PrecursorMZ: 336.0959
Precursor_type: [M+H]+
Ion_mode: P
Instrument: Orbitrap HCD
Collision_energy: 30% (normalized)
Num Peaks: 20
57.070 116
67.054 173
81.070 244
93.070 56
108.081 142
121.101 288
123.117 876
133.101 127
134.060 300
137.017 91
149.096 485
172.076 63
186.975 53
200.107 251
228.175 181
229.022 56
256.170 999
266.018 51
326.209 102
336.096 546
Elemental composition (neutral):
C17H22BrNO
Major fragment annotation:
256.170 C17H22NO+, 149.096 C10H13O+, 134.060 C8H8NO+, 123.117 C9H15+, 121.101 C9H13+
Key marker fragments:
57.070 = butyl cation
Please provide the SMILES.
CC1(C)C2(C)CCC1(C(=O)Nc1cccc(C)c1)C2Br
